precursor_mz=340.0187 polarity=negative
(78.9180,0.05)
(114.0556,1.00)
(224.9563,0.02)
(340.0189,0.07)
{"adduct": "[M-H]-", "formula": "C14H16BrNO4", "diagnostic_ions": "78.9180 = bromide", "name": "2-[2-(2-bromo-5-methoxyphenyl)-N-cyclopropylacetamido]acetic acid", "smiles": "COc1ccc(Br)c(CC(=O)N(CC(=O)O)C2CC2)c1", "instrument": "Bruker timsTOF Pro 2", "collision_energy": "stepped 20/40/60 eV", "ccs": "178.3"}
